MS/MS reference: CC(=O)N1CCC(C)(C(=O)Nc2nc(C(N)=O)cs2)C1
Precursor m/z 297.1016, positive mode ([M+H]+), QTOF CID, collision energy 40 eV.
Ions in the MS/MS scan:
280.0758|0.02 [C12H14N3O3S+]
209.0382|0.05 [C9H9N2O2S+]
194.0750|0.03 [C9H12N3S+]
181.0428|0.02 [C8H9N2OS+]
169.0076|0.03
126.9963|0.09 [C4H3N2OS+]
126.0918|0.10 [C7H12NO+]
84.0817|1.00 [C5H10N+]
82.0661|0.03 [C5H8N+]
Ion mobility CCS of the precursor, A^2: 164.2
